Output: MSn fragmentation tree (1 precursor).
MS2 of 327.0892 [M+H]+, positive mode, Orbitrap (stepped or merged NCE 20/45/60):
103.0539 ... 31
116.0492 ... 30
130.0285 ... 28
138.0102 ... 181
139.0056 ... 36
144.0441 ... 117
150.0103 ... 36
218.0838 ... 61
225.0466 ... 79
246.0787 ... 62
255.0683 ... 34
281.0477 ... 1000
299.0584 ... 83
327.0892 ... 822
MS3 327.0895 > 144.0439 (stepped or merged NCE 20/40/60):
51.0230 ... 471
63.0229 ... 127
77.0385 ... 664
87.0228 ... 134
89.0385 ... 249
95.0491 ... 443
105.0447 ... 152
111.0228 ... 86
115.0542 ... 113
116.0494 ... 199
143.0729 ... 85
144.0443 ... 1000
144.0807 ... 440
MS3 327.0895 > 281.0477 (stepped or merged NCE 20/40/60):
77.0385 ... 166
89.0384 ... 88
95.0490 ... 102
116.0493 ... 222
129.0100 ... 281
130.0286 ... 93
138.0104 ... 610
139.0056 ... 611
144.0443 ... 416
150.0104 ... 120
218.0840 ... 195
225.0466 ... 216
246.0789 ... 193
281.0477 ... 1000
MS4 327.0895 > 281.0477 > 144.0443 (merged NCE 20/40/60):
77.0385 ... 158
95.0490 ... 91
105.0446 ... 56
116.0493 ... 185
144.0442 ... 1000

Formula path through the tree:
C18H16ClN2O2+ -(C2H6O)-> C16H10ClN2O+
1. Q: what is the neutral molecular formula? C18H15ClN2O2
2. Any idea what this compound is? ethyl 1-(4-chlorophenyl)-3-phenyl-1H-pyrazole-4-carboxylate
3. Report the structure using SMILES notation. CCOC(=O)c1cn(-c2ccc(Cl)cc2)nc1-c1ccccc1
